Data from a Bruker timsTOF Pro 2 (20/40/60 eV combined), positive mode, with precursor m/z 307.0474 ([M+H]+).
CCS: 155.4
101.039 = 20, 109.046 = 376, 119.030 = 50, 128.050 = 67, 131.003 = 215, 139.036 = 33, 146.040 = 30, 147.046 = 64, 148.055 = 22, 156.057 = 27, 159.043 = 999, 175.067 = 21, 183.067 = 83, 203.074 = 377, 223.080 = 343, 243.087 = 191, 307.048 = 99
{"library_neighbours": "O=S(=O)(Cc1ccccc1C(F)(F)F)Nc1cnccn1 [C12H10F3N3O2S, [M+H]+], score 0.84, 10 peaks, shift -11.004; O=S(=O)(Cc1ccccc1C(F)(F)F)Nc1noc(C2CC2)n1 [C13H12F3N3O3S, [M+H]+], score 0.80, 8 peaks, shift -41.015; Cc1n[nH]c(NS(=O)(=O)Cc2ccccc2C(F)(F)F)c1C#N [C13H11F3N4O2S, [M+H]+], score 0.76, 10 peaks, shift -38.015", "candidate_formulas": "C10H9F3N4O2S (+1.0 ppm), C12H13ClF2N2OS (-1.3 ppm), C9H20Cl2N2OS2 (+2.3 ppm), C12H7F5N2O2 (-8.6 ppm); 76 CHNOPSFCl formulas within 10 ppm", "formula": "C10H9F3N4O2S", "precursor_ion": "C10H10F3N4O2S+", "rdbe": "7", "smiles": "O=S(=O)(Cc1ccccc1C(F)(F)F)Nc1nnc[nH]1", "name": "N-(4H-1,2,4-triazol-3-yl)-1-[2-(trifluoromethyl)phenyl]methanesulfonamide"}
